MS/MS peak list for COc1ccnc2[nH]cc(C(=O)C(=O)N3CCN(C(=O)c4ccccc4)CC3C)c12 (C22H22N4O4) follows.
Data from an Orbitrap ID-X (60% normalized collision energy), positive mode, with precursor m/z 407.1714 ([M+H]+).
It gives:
# mz|rel_int|ion
105.0333|9|C7H5O+
117.0445|2|C7H5N2+
145.0396|4|C8H5N2O+
175.0504|100|C9H7N2O2+
178.0376|5|
